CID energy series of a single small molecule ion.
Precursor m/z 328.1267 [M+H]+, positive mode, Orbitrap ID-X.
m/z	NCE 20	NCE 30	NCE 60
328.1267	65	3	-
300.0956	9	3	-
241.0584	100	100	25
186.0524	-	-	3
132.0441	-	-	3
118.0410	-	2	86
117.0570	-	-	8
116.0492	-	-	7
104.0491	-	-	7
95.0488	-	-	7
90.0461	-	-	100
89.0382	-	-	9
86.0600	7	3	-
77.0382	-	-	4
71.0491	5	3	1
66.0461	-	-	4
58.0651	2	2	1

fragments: 241.0584 C11H8F3N2O+
formula: C15H16F3N3O2
smiles: C(F)(F)(F)Cc1noc(-c2cccc(CNC3CCOC3)c2)n1
